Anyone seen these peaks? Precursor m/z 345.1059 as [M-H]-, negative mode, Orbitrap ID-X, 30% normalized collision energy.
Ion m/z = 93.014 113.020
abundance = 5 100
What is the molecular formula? C18H16F2N2O3. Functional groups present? amide, lactam, methoxy, benzene ring, aryl fluoride. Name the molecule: 2,6-difluoro-N-[4-methoxy-3-(2-oxopyrrolidin-1-yl)phenyl]benzamide. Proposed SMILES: COc1ccc(NC(=O)c2c(F)cccc2F)cc1N1CCCC1=O.
